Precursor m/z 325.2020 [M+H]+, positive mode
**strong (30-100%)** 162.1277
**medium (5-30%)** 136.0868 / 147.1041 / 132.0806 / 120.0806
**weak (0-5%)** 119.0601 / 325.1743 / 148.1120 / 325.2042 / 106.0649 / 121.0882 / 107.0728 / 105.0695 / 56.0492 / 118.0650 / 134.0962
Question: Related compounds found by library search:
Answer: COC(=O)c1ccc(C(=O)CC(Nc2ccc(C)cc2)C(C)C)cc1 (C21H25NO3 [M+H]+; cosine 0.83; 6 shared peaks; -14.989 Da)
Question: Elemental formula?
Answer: C19H24N4O
Question: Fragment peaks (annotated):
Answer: 162.1277 C11H16N+, 147.1041 C10H13N+, 136.0868 C7H10N3+, 132.0806 C9H10N+, 120.0806 C8H10N+
Question: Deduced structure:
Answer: CCC(Nc1ccc(C)cc1C)C(=O)NN=Cc1cccc(C)n1
Question: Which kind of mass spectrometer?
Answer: Orbitrap ID-X
Question: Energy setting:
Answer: merged NCE 20/30/60
